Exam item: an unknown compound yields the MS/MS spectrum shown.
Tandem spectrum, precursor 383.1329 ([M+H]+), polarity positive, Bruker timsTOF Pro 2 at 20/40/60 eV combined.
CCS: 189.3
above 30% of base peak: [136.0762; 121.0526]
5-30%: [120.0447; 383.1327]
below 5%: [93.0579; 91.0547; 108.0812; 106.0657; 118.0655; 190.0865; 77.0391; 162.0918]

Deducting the [M+H]+ adduct from the precursor gives 383.1329 - 1.0073 = 382.1256 Da.
Accurate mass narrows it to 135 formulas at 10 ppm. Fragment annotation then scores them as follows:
C17H17F3N4O3 +0.9 ppm, 100%
C14H22Cl2F2N6 +1.4 ppm, 100%
C15H14N10O3 +1.5 ppm, 100%
NOTE: C17H17F3N4O3 and C15H14N10O3 tie on coverage -> reporting C17H17F3N4O3 (+0.9 ppm, RDBE 10)
Assigned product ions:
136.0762 C8H10NO+, loss of C9H8F3N3O2
120.0447 C7H6NO+, loss of C10H12F3N3O2
Explained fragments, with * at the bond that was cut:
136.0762 *CN(*)c1ccccc1OC
120.0447 *N(*)c1ccccc1OC
Output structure COc1ccccc1N1CC(C(=O)Nc2cnn(CC(F)(F)F)c2)CC1=O, formula C17H17F3N4O3.
